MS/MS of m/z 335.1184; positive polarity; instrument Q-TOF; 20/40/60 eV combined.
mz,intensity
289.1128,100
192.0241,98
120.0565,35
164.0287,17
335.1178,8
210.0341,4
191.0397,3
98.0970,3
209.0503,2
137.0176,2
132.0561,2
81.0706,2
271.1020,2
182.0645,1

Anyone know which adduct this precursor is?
[M+H]+
Which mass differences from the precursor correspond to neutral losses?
CH2O2 (formic acid (or H2O + CO)) to 289.1128
Suggest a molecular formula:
C15H18N4O3S
Structure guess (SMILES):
Cn1cc(-c2nc(C(=O)NC3(C(=O)O)CCCCC3)cs2)cn1
Identify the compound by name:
1-[2-(1-methyl-1H-pyrazol-4-yl)-1,3-thiazole-4-amido]cyclohexane-1-carboxylic acid
